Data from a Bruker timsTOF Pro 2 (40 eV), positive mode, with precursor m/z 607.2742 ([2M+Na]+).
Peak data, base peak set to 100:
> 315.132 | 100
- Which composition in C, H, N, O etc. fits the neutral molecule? C15H20N2O4
- Can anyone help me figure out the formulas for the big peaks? 315.132 C15H20N2NaO4+
